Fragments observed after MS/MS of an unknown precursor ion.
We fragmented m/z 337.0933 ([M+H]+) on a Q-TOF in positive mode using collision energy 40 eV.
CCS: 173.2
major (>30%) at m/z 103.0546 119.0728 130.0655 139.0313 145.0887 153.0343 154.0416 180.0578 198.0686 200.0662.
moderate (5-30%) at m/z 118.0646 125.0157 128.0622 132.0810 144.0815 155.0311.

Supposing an [M+H]+ ion, M works out to 337.0933 - 1.0073 = 336.0860 Da.
Taking C14H16ClF3N2O2 from the 96 candidates at 10 ppm (+2.3 ppm error, RDBE 6).
Consistent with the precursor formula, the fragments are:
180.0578 C10H11ClN+, loss of C4H6F3NO2
154.0416 C8H9ClN+, loss of C6H8F3NO2
145.0887 C10H11N+, loss of C4H6ClF3NO2
132.0810 C9H10N+, loss of C5H7ClF3NO2
130.0655 C9H8N+, loss of C5H9ClF3NO2
128.0622 C10H8+, loss of C4H9ClF3N2O2
119.0728 C8H9N+, loss of C6H8ClF3NO2
118.0646 C8H8N+, loss of C6H9ClF3NO2
103.0546 C8H7+, loss of C6H10ClF3N2O2
Identified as CC(NC(=O)N1CCOC(c2ccc(Cl)cc2)C1)C(F)(F)F (molecular formula C14H16ClF3N2O2).
Configuration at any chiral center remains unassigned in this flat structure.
